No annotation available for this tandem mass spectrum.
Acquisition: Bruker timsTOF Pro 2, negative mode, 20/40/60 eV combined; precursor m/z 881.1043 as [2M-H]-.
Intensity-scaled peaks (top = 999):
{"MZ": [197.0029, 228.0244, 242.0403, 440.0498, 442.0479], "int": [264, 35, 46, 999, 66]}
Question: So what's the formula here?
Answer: C19H15N5O4S2
Question: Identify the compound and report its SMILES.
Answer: NS(=O)(=O)c1cccc(NC(=O)Cn2cnc3c(-c4ccccc4)nsc3c2=O)c1
